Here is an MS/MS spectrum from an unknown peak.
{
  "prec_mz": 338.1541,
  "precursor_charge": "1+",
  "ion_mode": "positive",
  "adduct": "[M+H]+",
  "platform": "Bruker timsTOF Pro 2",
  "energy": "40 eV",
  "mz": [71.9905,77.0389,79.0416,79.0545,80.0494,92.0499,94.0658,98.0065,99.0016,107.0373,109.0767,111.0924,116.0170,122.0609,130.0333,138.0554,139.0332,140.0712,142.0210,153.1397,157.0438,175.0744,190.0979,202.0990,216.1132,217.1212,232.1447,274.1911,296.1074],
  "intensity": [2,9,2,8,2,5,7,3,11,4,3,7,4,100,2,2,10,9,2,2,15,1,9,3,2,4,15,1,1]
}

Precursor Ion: C16H24N3O3S+
Fragments: 157.0438 C6H9N2OS+; 139.0332 C6H7N2S+; 122.0609 C7H8NO+
Formula: C16H23N3O3S
Groups: methoxy; pyridine; imidazole
Smiles: COc1cccc(CS(=O)(=O)c2ncc(C(C)C)n2C(C)C)n1
Name: 2-({[1,5-bis(propan-2-yl)-1H-imidazol-2-yl]sulfonyl}methyl)-6-methoxypyridine
